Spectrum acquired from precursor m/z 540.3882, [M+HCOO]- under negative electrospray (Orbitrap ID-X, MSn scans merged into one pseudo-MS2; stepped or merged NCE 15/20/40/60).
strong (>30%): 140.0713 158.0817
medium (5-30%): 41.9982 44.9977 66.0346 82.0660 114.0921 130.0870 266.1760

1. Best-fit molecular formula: C29H53NO5
2. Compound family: Organic acids and derivatives > Carboxylic acids and derivatives > Amino acids, peptides, and analogues
3. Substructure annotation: ester, lactone, long alkyl chain
4. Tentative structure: CCCCCCCCCCCC(CC1OC(=O)C1CCCCCC)OC(=O)C(CC(C)C)NC=O
5. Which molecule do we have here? orlistat
